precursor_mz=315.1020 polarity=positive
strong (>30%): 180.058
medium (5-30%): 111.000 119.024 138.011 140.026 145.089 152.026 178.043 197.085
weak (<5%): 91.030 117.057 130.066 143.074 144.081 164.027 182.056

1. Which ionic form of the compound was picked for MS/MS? [M+H-H2O]+
2. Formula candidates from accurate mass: C13H18ClFN4O3 (+0.4 ppm), C16H17ClN4O2 (+3.9 ppm), C14H13FN6O3 (+5.9 ppm); 82 CHNOPSFCl formulas within 10 ppm
3. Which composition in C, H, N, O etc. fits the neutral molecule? C16H17ClN4O2
4. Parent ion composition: C16H16ClN4O+
5. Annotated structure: O=C(O)c1ccc(Cl)c(CN2CCN(c3ncccn3)CC2)c1
6. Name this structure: 4-chloro-3-{[4-(pyrimidin-2-yl)piperazin-1-yl]methyl}benzoic acid
7. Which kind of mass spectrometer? Bruker timsTOF Pro 2
8. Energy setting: 40 eV
9. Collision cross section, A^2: 181.8
